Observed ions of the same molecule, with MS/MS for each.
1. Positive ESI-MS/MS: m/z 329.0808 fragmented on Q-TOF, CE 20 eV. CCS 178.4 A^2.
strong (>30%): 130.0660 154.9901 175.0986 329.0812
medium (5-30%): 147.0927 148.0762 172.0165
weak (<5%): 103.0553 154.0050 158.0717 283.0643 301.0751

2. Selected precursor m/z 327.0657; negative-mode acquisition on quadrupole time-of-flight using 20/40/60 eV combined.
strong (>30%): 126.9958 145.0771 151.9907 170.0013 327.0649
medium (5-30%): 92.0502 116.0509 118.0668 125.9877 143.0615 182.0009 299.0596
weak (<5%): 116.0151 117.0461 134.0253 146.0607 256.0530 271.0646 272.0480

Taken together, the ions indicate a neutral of 328.0735 from 329.0808 as [M+H]+, 328.0730 from 327.0657 as [M-H]-.
1. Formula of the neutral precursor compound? C16H13ClN4O2
2. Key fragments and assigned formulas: from the [M-H]- precursor, 170.0013 C7H5ClNO2-, 151.9907 C7H3ClNO-, 143.0615 C9H7N2-, 126.9958 C6H4ClO-, 92.0502 C6H6N-
3. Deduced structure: O=C(NCc1cn(-c2ccccc2)nn1)c1ccc(O)c(Cl)c1
